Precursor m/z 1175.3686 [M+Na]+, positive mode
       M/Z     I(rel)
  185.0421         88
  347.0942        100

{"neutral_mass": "1152.3803", "formula": "C42H72O36", "smiles": "OCC1OC(OC2(COC3(COC4(COC5(COC6(COC7(CO)OC(CO)C(O)C7O)OC(CO)C(O)C6O)OC(CO)C(O)C5O)OC(CO)C(O)C4O)OC(CO)C(O)C3O)OC(CO)C(O)C2O)C(O)C(O)C1O", "name": "1-Kestoheptaose", "instrument": "Orbitrap ID-X", "collision_energy": "60% (normalized)"}
